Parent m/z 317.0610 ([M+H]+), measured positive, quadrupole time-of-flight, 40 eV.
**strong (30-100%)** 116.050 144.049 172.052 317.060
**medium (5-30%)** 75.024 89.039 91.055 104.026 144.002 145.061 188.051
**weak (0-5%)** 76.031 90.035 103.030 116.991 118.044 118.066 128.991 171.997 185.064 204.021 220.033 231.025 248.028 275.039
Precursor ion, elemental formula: C15H11ClFN4O+
Which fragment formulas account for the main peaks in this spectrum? 231.025 C13H7ClFN+, 220.033 C12H8ClFN+, 185.064 C12H8FN+, 171.997 C7H4ClFNO+, 144.002 C6H4ClFN+, 128.991 C6H3ClF+
Identify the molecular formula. C15H10ClFN4O
Substructure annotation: amide, benzene ring, aryl fluoride, aryl chloride
In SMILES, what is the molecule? O=C(Nc1cc(F)cc(Cl)c1)c1cccc(-n2ccnn2)c1
Library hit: N-(3-chloro-5-fluorophenyl)-3-(1H-1,2,3-triazol-1-yl)benzamide
